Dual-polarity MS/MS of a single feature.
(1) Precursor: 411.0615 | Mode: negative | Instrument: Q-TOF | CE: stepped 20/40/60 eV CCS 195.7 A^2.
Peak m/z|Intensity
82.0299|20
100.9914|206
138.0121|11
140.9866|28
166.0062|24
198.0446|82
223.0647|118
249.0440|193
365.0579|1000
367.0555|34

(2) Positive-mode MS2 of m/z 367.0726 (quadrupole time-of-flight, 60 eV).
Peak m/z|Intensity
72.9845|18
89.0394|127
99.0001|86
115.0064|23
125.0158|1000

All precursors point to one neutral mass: 366.0633 from 411.0615 as [M+HCOO]-; 366.0653 from 367.0726 as [M+H]+.
FORMULA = C16H16Cl2N4O2
FRAGMENTS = from the [M+H]+ precursor, 125.0158 C7H6Cl+; 89.0394 C7H5+
SMILES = O=C(Cn1cc(Cl)cn1)N1CCN(Cc2ccc(Cl)cc2)C(=O)C1
